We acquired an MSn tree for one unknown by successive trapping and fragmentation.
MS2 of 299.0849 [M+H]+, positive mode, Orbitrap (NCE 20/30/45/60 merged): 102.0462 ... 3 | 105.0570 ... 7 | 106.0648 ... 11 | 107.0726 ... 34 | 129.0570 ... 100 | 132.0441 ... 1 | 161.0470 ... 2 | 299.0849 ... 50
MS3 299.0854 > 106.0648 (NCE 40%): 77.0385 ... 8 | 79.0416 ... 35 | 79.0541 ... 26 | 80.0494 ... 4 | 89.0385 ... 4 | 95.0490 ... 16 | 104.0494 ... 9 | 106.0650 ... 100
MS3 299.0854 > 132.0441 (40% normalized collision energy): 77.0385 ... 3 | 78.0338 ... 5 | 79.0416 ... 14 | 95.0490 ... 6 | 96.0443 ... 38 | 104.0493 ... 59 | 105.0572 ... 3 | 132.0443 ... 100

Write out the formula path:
C16H15N2O2S+ -(C9H7NO2S)-> C7H8N+
formula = C16H14N2O2S
smiles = Cc1ccccc1NS(=O)(=O)c1cccc2ncccc12
